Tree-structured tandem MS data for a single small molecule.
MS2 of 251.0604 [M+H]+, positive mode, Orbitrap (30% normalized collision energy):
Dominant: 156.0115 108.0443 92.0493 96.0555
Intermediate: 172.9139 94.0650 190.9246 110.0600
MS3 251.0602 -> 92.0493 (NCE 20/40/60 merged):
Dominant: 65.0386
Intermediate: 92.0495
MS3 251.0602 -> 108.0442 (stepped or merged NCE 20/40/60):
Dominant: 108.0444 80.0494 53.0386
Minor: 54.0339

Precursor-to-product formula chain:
C10H11N4O2S+ -(C4H5N3O2S)-> C6H6N+
1. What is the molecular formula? C10H10N4O2S
2. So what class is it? Benzenesulfonamides
3. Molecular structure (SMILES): N(c1ncccn1)S(=O)(=O)c1ccc(N)cc1
4. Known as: sulfadiazine
